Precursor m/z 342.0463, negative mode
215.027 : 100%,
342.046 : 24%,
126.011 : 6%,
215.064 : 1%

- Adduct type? [M-H]-
- What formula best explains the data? C17H14ClN3OS
- Annotation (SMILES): O=C(CSc1ncc(-c2ccccc2)[nH]1)Nc1cccc(Cl)c1
- Which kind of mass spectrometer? Orbitrap ID-X
- Which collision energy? NCE 20
